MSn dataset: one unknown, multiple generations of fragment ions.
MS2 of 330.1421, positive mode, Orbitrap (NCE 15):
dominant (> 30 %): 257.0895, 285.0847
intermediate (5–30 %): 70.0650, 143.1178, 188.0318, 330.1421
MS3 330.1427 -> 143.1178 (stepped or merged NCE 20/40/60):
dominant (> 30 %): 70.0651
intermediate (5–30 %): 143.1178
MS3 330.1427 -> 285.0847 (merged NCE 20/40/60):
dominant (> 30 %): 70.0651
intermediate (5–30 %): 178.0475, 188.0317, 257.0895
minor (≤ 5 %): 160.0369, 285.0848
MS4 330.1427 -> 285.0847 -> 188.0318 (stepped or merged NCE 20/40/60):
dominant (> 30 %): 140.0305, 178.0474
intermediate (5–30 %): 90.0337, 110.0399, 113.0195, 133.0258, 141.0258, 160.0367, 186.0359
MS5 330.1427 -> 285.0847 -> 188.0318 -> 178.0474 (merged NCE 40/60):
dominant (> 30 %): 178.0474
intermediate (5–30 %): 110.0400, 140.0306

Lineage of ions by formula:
C15H19F3N3O2+ -(C8H4F3NO)-> C7H15N2O+
C15H19F3N3O2+ -(C2H7N)-> C13H12F3N2O2+ -(C5H7NO)-> C8H5F3NO+
{"adduct": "[M+H]+", "formula": "C15H18F3N3O2", "smiles": "CN(C)C(=O)C1CCCN1C(=O)Cc1cccc(C(F)(F)F)n1"}
